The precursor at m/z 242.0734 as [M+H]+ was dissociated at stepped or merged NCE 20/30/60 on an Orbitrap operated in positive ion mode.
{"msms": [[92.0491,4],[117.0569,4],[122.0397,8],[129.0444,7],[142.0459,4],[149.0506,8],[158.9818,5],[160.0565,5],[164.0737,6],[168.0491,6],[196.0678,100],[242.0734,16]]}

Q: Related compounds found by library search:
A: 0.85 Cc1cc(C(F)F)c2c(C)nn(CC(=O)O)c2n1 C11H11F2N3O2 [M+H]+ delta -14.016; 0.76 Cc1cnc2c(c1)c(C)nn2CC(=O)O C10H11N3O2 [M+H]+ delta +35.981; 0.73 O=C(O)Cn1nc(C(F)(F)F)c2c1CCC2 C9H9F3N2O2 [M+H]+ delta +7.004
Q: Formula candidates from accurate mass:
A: C10H9F2N3O2 (-0.7 ppm), C5H10ClF2N7 (+2.9 ppm), C12H13ClFNO (-3.5 ppm), C6H16N3O3PS (+4.7 ppm); 8 CHNOPSFCl formulas within 5 ppm
Q: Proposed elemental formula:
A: C10H9F2N3O2
Q: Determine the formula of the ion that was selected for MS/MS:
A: C10H10F2N3O2+
Q: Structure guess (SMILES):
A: c12ccc(C(F)F)nc1n(CC(=O)O)nc2C
